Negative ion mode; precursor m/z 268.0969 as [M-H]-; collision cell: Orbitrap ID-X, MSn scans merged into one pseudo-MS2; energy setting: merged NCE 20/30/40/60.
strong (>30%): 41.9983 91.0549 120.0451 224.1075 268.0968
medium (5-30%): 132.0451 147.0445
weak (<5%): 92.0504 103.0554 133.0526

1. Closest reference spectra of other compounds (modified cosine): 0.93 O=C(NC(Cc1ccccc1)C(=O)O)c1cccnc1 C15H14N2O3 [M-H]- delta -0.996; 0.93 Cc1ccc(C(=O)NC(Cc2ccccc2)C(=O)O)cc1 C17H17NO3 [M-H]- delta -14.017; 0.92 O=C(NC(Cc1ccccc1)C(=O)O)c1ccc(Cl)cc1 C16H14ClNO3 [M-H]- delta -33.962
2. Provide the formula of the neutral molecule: C16H15NO3
3. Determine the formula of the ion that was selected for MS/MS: C16H14NO3-
4. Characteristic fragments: 41.9983 = cyanate
5. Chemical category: Organic acids and derivatives / Carboxylic acids and derivatives
6. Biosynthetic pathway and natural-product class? Amino acids and Peptides > Small peptides
7. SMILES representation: c1cccc(CC(NC(=O)c2ccccc2)C(=O)O)c1
8. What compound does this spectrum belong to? N-Benzoyl-l-phenylalanine
9. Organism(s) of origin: Penicillium brevicompactum
